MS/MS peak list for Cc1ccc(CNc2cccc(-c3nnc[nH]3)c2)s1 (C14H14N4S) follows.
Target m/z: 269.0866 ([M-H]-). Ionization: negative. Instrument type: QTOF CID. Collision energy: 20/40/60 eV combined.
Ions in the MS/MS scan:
mz	abundance (%)
269.087	29
158.060	100
157.051	3
131.049	25
117.046	7
103.043	7
CCS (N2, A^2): 172.3
